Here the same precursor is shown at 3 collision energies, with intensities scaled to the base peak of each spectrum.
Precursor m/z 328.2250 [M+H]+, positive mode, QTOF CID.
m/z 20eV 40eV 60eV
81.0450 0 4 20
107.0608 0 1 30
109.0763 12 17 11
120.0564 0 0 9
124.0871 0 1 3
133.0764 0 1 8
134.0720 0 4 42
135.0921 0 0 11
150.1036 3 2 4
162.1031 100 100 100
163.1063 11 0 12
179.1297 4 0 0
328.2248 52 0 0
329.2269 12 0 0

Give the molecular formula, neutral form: C17H25N7
In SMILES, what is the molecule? CCc1nc2n(n1)CC(NCc1cnc(N3CCCC3)nc1)CC2
